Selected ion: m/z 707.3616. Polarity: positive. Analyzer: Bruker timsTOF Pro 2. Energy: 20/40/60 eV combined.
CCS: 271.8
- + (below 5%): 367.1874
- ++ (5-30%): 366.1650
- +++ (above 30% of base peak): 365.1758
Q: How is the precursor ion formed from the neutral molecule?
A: [2M+Na]+
Q: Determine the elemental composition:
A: C19H23FN4O
